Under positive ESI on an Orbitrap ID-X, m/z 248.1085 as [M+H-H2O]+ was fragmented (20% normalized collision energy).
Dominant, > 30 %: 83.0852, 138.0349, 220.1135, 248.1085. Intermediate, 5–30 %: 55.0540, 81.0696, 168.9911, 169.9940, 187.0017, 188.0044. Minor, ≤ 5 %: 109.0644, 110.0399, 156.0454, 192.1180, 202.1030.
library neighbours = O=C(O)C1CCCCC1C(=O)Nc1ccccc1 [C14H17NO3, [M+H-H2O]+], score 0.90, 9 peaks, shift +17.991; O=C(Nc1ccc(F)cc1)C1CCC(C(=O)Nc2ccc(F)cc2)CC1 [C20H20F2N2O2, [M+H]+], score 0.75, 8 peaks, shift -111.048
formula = C14H16FNO3
precursor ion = C14H15FNO2+
rdbe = 7
smiles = OC(=O)C1CCCCC1C(=O)Nc1ccccc1F
name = 2-[(2-fluorophenyl)carbamoyl]cyclohexane-1-carboxylic acid
